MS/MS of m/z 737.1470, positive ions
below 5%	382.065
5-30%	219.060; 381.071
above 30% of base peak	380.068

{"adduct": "[2M+Na]+", "formula": "C17H15N3O4S", "instrument": "Bruker timsTOF Pro 2", "collision_energy": "40 eV", "ccs": "275.0"}
